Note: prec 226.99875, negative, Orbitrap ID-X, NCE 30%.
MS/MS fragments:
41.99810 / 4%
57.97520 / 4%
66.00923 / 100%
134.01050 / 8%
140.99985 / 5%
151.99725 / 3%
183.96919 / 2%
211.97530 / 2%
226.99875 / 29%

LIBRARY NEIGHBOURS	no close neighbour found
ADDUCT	[M-H]-
FORMULA	C5H4N6O3S
FRAGMENTS	134.01050 C4N5O-; 41.99810 CNO-
DIAGNOSTIC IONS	41.99810 = cyanate
CLASS	Organosulfur compounds > Thioethers > Aryl thioethers
SMILES	CSc1nc2nnc([N+](=O)[O-])c(=O)n2[nH]1
NAME	Riamilovir
